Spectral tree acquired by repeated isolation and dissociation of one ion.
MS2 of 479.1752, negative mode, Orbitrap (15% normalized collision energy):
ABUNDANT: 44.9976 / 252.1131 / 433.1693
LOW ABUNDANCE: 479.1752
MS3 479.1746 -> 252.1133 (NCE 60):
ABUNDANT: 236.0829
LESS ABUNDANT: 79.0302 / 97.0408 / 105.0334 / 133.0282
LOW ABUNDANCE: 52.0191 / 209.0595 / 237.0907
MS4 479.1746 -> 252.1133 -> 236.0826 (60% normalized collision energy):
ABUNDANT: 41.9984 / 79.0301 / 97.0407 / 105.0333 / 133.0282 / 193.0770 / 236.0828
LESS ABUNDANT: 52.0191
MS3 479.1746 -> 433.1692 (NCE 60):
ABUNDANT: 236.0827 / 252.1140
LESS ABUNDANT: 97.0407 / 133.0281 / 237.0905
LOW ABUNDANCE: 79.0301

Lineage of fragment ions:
C25H27N4O4S- -(C10H13NO3S)-> C15H14N3O- -(CH4)-> C14H10N3O-
C25H27N4O4S- -(CH2O2)-> C24H25N4O2S-
How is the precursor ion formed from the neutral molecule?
[M+HCOO]-
Write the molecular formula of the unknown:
C24H26N4O2S
Identify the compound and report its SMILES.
n1(CCC(=O)NCCc2cccs2)ccn2nc(-c3ccc(C(C)C)cc3)cc2c1=O
